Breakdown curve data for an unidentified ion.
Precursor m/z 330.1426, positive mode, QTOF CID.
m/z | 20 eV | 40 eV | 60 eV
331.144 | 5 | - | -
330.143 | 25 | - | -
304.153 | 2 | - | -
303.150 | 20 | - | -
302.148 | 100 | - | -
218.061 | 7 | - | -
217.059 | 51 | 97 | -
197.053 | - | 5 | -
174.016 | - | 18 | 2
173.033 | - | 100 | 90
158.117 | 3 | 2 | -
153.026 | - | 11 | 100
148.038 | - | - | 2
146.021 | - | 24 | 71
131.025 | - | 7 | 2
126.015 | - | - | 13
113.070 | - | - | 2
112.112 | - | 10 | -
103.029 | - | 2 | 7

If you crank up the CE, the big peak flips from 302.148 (C14H19F3N3O+) to 153.026 (C7H3F2N2+).
ADDUCT	[M+H]+
FRAGMENTS	302.148 C14H19F3N3O+; 217.059 C9H8F3N2O+; 174.016 C7H3F3NO+; 173.033 C7H4F3N2+; 153.026 C7H3F2N2+; 146.021 C6H3F3N+; 126.015 C6H2F2N+; 112.112 C7H14N+
FORMULA	C15H18F3N3O2
SMILES	CC(C)CC1C(=O)NCCN1C(=O)c1ncccc1C(F)(F)F
NAME	3-(2-methylpropyl)-4-[3-(trifluoromethyl)pyridine-2-carbonyl]piperazin-2-one
